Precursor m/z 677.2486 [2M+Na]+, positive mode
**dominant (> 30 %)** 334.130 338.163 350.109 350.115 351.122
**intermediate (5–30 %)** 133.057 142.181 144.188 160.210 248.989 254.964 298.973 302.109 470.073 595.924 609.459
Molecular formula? C16H19F2NO4. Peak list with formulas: 302.109 C16H17F2NaO2+. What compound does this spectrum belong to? 1-[(2,2-difluoro-1,3-dioxaindan-4-yl)methyl]-2,6-dimethylpiperidine-3-carboxylic acid. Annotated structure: CC1CCC(C(=O)O)C(C)N1Cc1cccc2c1OC(F)(F)O2. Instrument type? Bruker timsTOF Pro 2. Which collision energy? 20 eV. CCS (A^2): 242.8.
